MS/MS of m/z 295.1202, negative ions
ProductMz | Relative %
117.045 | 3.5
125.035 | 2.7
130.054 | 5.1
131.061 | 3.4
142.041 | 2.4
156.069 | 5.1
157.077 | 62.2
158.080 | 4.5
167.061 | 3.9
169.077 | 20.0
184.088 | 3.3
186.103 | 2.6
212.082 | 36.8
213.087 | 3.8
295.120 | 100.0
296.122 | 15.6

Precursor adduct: [M-H]-. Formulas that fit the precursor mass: C16H16N4O2 (+0.5 ppm), C8H20N6O4S (+2.7 ppm), C9H21N4O5P (+8.5 ppm), C12H22ClFN2O3 (-9.5 ppm); 30 CHNOPSFCl formulas within 10 ppm. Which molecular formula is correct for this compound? C16H16N4O2. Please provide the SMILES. Cc1cc(C(=O)N2CCCC2c2nc3ccccc3[nH]2)on1. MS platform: Bruker timsTOF Pro 2. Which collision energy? stepped 20/40/60 eV. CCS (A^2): 181.5.
